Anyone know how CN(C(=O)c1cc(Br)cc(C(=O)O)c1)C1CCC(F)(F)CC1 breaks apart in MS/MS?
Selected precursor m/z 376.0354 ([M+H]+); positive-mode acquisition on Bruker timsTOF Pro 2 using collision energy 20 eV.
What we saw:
strong (>30%): 376.0359 [C15H17BrF2NO3+] 356.0301 [C15H16BrFNO3+]
medium (5-30%): 257.9771 [C9H9BrNO3+] 226.9349 [C8H4BrO3+]
weak (<5%): 336.0254 [C15H15BrNO3+] 99.0607 [C6H8F+]
Collision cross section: 179.2
